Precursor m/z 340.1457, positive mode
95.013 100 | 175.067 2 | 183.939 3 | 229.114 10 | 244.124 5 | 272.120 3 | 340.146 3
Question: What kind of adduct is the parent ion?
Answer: [M+H]+
Question: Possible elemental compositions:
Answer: C10H20F2N7O2P (0.0 ppm), C19H18FN3O2 (+0.3 ppm), C12H23F5NO2P (-0.7 ppm), C16H19F2N3O3 (-3.0 ppm); 26 CHNOPSFCl formulas within 5 ppm
Question: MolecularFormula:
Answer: C19H18FN3O2
Question: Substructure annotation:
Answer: amide, benzene ring, piperidine, furan, pyrazole, aryl fluoride
Question: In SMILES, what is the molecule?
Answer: O=C(c1ccoc1)N1CCCC(c2cc(-c3ccc(F)cc3)n[nH]2)C1
Question: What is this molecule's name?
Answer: 3-[3-(4-FLUOROPHENYL)-1H-PYRAZOL-5-YL]-1-(FURAN-3-CARBONYL)PIPERIDINE
Question: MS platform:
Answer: Orbitrap ID-X
Question: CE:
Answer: NCE 45
